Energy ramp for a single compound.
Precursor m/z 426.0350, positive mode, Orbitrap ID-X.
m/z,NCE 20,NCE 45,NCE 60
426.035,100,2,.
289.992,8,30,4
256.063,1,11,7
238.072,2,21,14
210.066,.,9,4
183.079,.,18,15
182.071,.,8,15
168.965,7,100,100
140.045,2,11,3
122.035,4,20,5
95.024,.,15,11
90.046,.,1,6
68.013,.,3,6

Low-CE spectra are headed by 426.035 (C19H14BrFN5O+); high-CE spectra are headed by 168.965 (C7H6Br+).
Adduct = [M+H]+
Formula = C19H13BrFN5O
Smiles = Fc1ccccc1-c1noc(-c2cncnc2NCc2ccccc2Br)n1
